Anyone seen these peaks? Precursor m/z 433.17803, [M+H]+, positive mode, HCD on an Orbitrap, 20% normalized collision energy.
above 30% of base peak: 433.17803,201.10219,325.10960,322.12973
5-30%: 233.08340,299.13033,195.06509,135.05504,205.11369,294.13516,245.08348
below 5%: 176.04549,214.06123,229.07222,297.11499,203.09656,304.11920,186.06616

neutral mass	432.1710
formula	C23H21FN6O2
smiles	Cc1cccc(NC(=O)C2CCCN(c3ncnc4onc(-c5ccc(F)cc5)c34)C2)n1
name	1-[3-(4-fluorophenyl)-[1,2]oxazolo[5,4-d]pyrimidin-4-yl]-N-(6-methylpyridin-2-yl)piperidine-3-carboxamide
